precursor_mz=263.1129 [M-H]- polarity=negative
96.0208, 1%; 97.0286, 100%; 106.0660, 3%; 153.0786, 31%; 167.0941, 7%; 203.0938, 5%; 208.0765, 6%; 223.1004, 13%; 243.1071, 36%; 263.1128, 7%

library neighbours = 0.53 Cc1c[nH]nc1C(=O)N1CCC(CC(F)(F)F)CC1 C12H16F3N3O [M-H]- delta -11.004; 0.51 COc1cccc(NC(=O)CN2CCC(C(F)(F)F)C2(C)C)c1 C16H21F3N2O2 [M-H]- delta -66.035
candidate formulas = C10H15F3N4O (+1.4 ppm), C8H12N10O (+2.4 ppm), C15H20O2S (+6.7 ppm), C10H21ClN4S (+10.0 ppm); 14 CHNOPSFCl formulas within 10 ppm
formula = C10H15F3N4O
fragments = 243.1071 C10H13F2N4O-, 223.1004 C10H12FN4O-, 167.0941 C7H11N4O-, 153.0786 C6H9N4O-, 97.0286 C3H4F3-
smiles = CC1(C)C(C(F)(F)F)CCN1Cc1nc(=O)[nH][nH]1
instrument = Bruker timsTOF Pro 2
collision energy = 40 eV
ccs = 155.0
